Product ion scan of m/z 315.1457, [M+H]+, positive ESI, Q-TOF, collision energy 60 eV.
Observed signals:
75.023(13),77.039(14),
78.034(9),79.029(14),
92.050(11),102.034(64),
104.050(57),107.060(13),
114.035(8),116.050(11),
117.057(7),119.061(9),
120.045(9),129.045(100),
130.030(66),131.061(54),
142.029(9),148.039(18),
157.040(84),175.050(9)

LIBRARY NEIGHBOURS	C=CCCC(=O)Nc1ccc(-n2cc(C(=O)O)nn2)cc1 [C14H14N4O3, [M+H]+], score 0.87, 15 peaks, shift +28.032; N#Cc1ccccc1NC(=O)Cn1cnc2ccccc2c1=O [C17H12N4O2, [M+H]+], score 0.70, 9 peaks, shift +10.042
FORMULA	C16H18N4O3
PRECURSOR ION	C16H19N4O3+
FRAGMENTS	157.040 C9H5N2O+; 130.030 C8H4NO+; 129.045 C8H5N2+; 116.050 C8H6N+; 104.050 C7H6N+; 102.034 C7H4N+; 77.039 C6H5+; 75.023 C6H3+
DIAGNOSTIC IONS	77.039 = phenyl
SMILES	CC(CC(=O)Nc1ccc(-n2cc(C(=O)O)nn2)cc1)C1CC1
